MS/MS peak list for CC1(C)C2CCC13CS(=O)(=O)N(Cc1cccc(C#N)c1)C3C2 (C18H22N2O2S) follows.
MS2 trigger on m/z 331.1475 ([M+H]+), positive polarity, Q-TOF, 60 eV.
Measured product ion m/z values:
s >30%: 89.0396 116.0501
m 5-30%: 77.0400 91.0552 93.0708 107.0864
w <5%: 79.0557 105.0708
Ion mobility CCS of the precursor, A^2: 176.9
